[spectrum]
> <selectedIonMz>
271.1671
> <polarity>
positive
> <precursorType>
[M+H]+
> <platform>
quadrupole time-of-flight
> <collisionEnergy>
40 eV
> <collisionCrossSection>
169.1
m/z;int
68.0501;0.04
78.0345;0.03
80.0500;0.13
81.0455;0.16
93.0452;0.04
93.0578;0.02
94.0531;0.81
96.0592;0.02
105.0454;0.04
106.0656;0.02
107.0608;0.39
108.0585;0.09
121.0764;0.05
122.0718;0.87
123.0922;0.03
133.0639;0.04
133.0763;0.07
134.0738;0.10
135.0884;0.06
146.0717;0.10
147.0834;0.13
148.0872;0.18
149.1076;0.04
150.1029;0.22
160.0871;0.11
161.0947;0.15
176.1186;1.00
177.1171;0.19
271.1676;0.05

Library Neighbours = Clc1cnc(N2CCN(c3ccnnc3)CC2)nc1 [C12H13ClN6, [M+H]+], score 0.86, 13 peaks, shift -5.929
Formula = C14H18N6
Fragments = 176.1186 C10H14N3+; 122.0718 C6H8N3+; 94.0531 C5H6N2+
Smiles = Cc1cnc(C)c(N2CCN(c3ccnnc3)CC2)n1
Name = 2,5-dimethyl-3-[4-(pyridazin-4-yl)piperazin-1-yl]pyrazine
